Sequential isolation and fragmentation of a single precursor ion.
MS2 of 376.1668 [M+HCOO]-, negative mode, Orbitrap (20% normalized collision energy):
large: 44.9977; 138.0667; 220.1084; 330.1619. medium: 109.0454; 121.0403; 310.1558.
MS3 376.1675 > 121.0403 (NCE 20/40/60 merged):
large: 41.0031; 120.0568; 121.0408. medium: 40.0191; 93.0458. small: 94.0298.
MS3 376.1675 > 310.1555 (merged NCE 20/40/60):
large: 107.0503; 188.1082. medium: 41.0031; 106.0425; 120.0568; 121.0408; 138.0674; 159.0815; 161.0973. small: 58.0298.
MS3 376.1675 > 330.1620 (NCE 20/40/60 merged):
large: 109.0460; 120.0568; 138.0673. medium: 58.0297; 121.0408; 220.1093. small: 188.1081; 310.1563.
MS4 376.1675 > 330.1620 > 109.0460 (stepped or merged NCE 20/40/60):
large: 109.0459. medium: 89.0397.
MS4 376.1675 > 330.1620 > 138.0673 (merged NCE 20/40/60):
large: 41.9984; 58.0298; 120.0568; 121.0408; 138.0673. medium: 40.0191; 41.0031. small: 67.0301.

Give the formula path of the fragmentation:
C19H23FN3O4- -(C13H18FNO3)-> C6H5N2O-
C19H23FN3O4- -(CH3FO2)-> C18H20N3O2-
C19H23FN3O4- -(CH2O2)-> C18H21FN3O2- -(C11H15N3O2)-> C7H6F-
C19H23FN3O4- -(CH2O2)-> C18H21FN3O2- -(C12H13FO)-> C6H8N3O-
1. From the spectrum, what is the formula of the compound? C18H22FN3O2
2. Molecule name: 1-{4-[(2-fluorophenyl)methyl]-4-hydroxypiperidin-1-yl}-3-(1H-imidazol-4-yl)propan-1-one
3. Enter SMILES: O=C(CCc1cnc[nH]1)N1CCC(O)(Cc2ccccc2F)CC1
